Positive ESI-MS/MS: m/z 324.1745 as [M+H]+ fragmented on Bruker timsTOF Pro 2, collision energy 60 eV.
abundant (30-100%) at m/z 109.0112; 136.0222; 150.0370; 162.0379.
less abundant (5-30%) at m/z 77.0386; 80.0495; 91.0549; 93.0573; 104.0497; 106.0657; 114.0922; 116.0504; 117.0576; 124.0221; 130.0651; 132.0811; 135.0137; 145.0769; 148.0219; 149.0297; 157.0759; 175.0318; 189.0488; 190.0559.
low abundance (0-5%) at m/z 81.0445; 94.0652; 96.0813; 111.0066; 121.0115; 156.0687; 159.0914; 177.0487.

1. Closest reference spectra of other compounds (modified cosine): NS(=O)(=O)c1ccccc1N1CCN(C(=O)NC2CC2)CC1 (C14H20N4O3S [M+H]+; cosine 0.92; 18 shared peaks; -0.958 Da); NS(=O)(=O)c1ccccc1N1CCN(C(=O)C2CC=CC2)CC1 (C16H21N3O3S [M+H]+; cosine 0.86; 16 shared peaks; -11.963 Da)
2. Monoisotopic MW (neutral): 323.1667
3. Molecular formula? C16H25N3O2S
4. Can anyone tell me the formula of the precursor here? C16H26N3O2S+
5. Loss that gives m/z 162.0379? C7H18N2O2
6. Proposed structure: CCC1CC1CN1CCN(c2ccccc2S(N)(=O)=O)CC1
